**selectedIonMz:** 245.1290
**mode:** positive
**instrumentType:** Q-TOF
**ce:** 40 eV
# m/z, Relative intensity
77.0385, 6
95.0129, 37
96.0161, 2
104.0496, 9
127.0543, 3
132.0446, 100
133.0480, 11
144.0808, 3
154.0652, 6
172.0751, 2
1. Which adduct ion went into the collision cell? [M+H]+
2. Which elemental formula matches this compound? C14H16N2O2
3. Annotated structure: CN(C)Cc1ccccc1NC(=O)c1ccoc1
